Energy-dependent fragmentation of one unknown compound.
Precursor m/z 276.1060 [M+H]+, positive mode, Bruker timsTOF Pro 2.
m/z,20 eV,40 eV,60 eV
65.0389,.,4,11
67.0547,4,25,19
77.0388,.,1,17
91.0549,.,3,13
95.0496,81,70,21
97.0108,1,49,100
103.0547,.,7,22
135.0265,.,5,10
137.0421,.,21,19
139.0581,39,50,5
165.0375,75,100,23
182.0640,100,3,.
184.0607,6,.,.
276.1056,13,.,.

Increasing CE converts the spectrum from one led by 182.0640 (C9H12NOS+) to one led by 97.0108 (C5H5S+).
Which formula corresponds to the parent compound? C15H17NO2S
Resolved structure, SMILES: O=C(NCCc1ccco1)c1csc2c1CCCC2
